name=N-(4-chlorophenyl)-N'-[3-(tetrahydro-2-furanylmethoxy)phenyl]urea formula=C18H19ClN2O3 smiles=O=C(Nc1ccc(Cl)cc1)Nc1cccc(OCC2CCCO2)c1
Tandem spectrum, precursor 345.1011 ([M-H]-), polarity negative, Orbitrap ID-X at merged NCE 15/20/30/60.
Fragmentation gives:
107.037 [43] 108.045 [3] [C6H6NO-] 126.011 [100] [C6H5ClN-] 192.102 [28] [C11H14NO2-] 345.100 [15] [C18H18ClN2O3-]
